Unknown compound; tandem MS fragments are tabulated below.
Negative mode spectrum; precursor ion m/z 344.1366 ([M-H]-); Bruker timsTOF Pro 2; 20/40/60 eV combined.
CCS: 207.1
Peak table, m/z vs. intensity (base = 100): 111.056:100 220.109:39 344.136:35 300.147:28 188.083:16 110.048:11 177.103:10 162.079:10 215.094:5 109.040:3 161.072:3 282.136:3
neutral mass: 345.1437
precursor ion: C16H18N5O4-
fragments: 300.147 C15H18N5O2-, 220.109 C11H14N3O2-, 111.056 C5H7N2O-
neutral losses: CO2 (carbon dioxide) to 300.147
formula: C16H19N5O4
rdbe: 10
groups: carboxylic acid, amide
smiles: CC(C)c1nc(C2(NC(=O)c3cnc(C(=O)O)cn3)CCCC2)no1
